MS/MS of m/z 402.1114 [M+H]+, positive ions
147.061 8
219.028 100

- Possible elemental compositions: C20H20FN3OS2 (+2.3 ppm), C20H20NO6P (+3.2 ppm), C10H19ClF2N9O2P (-3.7 ppm), C12H19F4N7S2 (-9.5 ppm); 175 CHNOPSFCl formulas within 10 ppm
- What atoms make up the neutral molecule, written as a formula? C20H20FN3OS2
- Identify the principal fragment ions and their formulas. 219.028 C12H8FOS+
- Which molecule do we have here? 1-[5-(4-fluorophenyl)-4-methylthiophene-2-carbonyl]-4-(4-methyl-1,3-thiazol-2-yl)piperazine
- What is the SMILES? Cc1csc(N2CCN(C(=O)c3cc(C)c(-c4ccc(F)cc4)s3)CC2)n1
- MS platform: Bruker timsTOF Pro 2
- Which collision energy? 40 eV
- Collision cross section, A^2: 196.2
